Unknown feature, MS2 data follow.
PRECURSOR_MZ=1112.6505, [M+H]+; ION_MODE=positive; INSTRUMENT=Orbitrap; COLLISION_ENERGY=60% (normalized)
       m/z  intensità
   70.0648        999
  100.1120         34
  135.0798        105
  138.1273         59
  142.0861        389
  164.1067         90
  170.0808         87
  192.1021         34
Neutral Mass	1111.6417
Fragments	170.0808 C8H12NO3+, 142.0861 C7H12NO2+, 70.0648 C4H8N+
Formula	C57H89N7O15
Rdbe	17
Groups	lactone, amide, lactam, ketone, alcohol, methoxy, benzene ring
Smiles	CCC(C)C1NC(=O)C(NC(=O)C(CC(C)C)N(C)C(=O)C2CCCN2C(=O)C(C)O)C(C)OC(=O)C(Cc2ccc(OC)cc2)N(C)C(=O)C2CCCN2C(=O)C(CC(C)C)NC(=O)C(C)C(=O)C(C(C)C)OC(=O)CC1O
Name	Didemnin B
